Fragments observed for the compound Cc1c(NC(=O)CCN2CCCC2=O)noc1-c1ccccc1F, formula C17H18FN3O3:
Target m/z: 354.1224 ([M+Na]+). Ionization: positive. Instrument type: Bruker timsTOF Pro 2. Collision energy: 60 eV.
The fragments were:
> 30 %: 86.097 [C5H12N+],114.092 [C6H12NO+]
5–30 %: 70.066 [C4H8N+],83.050 [C5H7O+],84.081 [C5H10N+],96.080 [C6H10N+],118.051,130.027,166.998
≤ 5 %: 85.089 [C5H11N+],100.076 [C5H10NO+],112.077 [C6H10NO+],140.072,150.092,167.984
CCS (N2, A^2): 179.9
